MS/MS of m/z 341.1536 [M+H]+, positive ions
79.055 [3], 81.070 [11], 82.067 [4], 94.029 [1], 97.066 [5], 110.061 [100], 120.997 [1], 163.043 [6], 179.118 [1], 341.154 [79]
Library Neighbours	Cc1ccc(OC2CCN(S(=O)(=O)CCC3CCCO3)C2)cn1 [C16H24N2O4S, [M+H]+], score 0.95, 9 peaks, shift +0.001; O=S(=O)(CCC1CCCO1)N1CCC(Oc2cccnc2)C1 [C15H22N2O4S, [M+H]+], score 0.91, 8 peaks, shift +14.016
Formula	C16H24N2O4S
Smiles	Cc1ncccc1OC1CCN(S(=O)(=O)CCC2CCCO2)C1
Name	2-methyl-3-({1-[2-(oxolan-2-yl)ethanesulfonyl]pyrrolidin-3-yl}oxy)pyridine
Instrument	Bruker timsTOF Pro 2
Collision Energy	stepped 20/40/60 eV
Ccs	180.8
